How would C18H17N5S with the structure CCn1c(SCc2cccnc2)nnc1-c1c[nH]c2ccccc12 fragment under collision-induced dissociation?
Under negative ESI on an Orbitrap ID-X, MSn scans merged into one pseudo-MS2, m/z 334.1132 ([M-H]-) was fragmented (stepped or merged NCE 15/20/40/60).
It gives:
tall | 141.0452 / 242.0622
medium | 57.9753 / 127.0423 / 214.0308
short | 65.0142 / 227.0386 / 241.0541
